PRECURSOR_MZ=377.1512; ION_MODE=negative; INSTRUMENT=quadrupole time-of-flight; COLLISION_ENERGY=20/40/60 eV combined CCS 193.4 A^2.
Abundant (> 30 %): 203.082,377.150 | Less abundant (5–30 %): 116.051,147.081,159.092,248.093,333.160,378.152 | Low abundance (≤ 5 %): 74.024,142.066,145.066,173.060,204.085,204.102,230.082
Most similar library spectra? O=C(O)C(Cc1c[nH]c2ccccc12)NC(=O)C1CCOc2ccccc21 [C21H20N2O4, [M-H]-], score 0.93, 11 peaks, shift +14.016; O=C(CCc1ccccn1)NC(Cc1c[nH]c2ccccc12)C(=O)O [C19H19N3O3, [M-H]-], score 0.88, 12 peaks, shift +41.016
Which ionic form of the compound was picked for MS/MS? [M-H]-
Formula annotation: C22H22N2O4
Substructures: carboxylic acid, amide, benzene ring, indole
Annotation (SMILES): O=C(CC1CCOc2ccccc21)NC(Cc1c[nH]c2ccccc12)C(=O)O
